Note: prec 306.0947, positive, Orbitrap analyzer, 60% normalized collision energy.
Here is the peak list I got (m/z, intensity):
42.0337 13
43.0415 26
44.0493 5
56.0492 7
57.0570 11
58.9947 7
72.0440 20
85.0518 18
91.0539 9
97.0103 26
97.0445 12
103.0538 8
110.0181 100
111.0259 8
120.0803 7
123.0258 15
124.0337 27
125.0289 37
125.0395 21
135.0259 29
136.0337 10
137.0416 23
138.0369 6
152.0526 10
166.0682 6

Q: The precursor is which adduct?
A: [M+H]+
Q: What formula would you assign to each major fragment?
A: 135.0259 C8H7S+; 125.0289 C6H7NS+; 124.0337 C7H8S+; 110.0181 C6H6S+; 97.0103 C5H5S+
Q: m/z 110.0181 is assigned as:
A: C6H6S+
Q: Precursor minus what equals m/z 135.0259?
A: C8H10FNO2
Q: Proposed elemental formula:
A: C16H16FNO2S
Q: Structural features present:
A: amide; benzene ring; pyrrolidine; thiophene; aryl fluoride
Q: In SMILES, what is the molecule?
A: O=C(COc1ccc(F)cc1)N1CCC(c2ccsc2)C1
